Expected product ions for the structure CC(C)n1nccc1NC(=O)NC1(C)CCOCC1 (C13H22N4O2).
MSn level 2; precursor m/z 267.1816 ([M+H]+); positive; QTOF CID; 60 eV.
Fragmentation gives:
84.0564 ... 100,
110.0355 ... 80,
82.0408 ... 26,
67.0300 ... 4
